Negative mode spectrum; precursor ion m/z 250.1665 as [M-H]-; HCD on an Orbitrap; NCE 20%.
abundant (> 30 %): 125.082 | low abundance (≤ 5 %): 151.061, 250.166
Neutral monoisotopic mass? 251.1746
Composition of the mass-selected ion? C12H20N5O-
Exercise: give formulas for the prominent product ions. 125.082 C5H9N4-
Interpret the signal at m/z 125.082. C5H9N4-
Loss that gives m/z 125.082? C7H11NO
Formula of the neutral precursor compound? C12H21N5O
RDBE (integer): 5
Detected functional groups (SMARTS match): urea
2D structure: CCc1n[nH]c(CNC(=O)NC2(C)CCCC2)n1
